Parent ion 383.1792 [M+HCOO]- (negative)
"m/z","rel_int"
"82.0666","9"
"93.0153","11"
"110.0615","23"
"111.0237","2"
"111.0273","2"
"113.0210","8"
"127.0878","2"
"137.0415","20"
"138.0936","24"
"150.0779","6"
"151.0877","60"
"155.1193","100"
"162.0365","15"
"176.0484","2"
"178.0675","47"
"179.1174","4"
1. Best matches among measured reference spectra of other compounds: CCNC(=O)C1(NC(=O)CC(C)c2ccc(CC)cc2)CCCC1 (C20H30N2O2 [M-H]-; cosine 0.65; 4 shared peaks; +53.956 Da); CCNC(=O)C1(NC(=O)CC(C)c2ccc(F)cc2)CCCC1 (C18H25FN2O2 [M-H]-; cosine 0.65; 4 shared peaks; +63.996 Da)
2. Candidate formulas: C11H24F2N8S (-0.8 ppm), C18H24F2N2O2 (+1.2 ppm), C11H21F3N8O (+5.8 ppm), C24H22N2 (+8.0 ppm), C17H26N2O5 (-9.4 ppm); 35 CHNOPSFCl formulas within 10 ppm
3. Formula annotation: C18H24F2N2O2
4. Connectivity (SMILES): CCNC(=O)C1(NC(=O)CC(C)c2ccc(F)cc2F)CCCC1
5. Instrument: Bruker timsTOF Pro 2
6. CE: 60 eV
7. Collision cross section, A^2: 186.7
